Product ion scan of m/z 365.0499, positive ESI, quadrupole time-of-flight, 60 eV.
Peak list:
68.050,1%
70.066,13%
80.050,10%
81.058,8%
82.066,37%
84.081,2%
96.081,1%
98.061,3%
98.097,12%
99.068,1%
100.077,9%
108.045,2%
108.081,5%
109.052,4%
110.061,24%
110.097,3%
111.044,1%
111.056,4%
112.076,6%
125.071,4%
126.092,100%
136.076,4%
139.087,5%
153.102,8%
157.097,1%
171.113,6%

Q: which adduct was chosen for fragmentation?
[M+H]+
Formula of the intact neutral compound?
C14H18Cl2N2O3S
Name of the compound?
1-[2-(2,5-dichlorobenzenesulfinyl)ethyl]-3-hydroxypiperidine-3-carboxamide
Identify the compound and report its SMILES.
NC(=O)C1(O)CCCN(CC[S+]([O-])c2cc(Cl)ccc2Cl)C1
